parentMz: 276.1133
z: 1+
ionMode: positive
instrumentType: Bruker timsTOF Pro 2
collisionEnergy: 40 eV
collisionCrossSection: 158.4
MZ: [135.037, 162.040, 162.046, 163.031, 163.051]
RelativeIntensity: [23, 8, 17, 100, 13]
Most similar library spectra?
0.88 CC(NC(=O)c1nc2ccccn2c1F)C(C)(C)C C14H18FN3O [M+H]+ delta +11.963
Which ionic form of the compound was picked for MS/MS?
[M+H-CH3OH]+
Monoisotopic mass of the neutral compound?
307.1332
What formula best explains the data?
C15H18FN3O3
SMILES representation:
CC(C)N(CCC(=O)OC)C(=O)c1nc2ccccn2c1F
